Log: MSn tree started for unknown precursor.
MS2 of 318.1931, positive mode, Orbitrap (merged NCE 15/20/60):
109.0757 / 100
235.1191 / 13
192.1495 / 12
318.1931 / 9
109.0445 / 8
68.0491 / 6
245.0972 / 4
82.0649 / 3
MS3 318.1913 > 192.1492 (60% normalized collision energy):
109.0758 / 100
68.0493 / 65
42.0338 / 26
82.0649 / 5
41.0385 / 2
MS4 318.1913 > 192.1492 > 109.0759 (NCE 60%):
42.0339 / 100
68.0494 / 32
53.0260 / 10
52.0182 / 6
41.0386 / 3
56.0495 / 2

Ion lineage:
C16H24N5O2+ -(C5H6N2O2)-> C11H18N3+ -(C5H9N)-> C6H9N2+
Q: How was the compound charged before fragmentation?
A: [M+H]+
Q: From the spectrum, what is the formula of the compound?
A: C16H23N5O2
Q: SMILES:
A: COc1cnc(OC2CCN(Cc3cn(C)nc3C)CC2)nc1
